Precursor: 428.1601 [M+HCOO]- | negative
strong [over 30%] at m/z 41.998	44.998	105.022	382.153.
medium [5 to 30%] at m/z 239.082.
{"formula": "C24H21N3O2", "rdbe": "16", "class": "Indoles and derivatives / Indoles", "smiles": "O=C(NCCc1c[nH]c2ccccc12)c1cc2occc2n1Cc1ccccc1", "instrument": "Orbitrap ID-X, MSn scans merged into one pseudo-MS2", "collision_energy": "merged NCE 15/20/40/60"}
